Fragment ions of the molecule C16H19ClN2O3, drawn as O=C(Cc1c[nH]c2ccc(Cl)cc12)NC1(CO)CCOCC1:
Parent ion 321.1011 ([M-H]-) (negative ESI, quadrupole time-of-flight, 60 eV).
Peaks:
128.050 144 C9H6N-
150.012 562 C8H5ClN-
162.011 971 C9H5ClN-
162.018 144
164.027 999 C9H7ClN-
165.035 59
321.100 63 C16H18ClN2O3-
Ion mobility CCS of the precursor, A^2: 169.8
